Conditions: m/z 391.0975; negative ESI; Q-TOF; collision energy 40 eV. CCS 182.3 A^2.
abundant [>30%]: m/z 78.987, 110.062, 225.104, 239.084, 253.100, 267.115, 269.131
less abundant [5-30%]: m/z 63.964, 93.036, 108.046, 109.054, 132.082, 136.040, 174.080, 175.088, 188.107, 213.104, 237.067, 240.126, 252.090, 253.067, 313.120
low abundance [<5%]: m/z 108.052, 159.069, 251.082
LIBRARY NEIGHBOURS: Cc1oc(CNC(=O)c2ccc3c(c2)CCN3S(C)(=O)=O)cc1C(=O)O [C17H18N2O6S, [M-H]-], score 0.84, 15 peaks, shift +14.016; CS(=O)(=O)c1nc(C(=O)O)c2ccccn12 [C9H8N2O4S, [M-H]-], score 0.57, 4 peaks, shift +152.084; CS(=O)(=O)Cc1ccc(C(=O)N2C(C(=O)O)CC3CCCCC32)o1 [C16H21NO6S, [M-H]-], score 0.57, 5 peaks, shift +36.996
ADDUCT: [M-H]-
NEUTRAL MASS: 392.1042
FORMULA: C18H20N2O6S
FRAGMENTS: 269.131 C16H17N2O2-, 267.115 C16H15N2O2-, 253.100 C15H13N2O2-, 239.084 C14H11N2O2-, 110.062 C6H8NO-, 108.046 C6H6NO-, 78.987 CH3O2S-, 63.964 O2S-
SMILES: c1(C(=O)O)cc(CNC(=O)c2ccc3c(c2)CC(C)N3S(C)(=O)=O)oc1C
